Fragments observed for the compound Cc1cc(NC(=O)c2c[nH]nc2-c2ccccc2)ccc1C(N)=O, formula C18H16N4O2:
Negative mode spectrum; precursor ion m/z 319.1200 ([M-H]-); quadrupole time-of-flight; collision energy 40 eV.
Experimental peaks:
106.067 71 C7H8N-
115.056 8
131.062 13 C8H7N2-
143.062 100 C9H7N2-
149.073 68 C8H9N2O-
CCS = 182.3
